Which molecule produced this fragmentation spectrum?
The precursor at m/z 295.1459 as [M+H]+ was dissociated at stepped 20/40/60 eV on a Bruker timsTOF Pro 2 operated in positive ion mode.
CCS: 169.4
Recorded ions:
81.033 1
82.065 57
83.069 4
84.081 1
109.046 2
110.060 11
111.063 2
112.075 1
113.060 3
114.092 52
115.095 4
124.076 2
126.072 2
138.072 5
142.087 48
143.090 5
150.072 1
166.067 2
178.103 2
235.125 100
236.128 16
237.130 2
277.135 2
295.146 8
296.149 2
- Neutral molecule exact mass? 294.1380
- Formula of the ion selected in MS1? C15H20FN2O3+
- Which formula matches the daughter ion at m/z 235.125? C13H16FN2O+
- From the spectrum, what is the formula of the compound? C15H19FN2O3
- Any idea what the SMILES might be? COC(=O)C1(NCC(=O)Nc2ccc(C)c(F)c2)CCC1
